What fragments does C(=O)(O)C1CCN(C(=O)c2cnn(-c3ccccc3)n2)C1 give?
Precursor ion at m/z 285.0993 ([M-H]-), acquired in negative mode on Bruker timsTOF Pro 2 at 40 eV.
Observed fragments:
117.046 , 100;
92.051 , 61;
144.057 , 11 (C8H6N3-)
CCS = 176.1
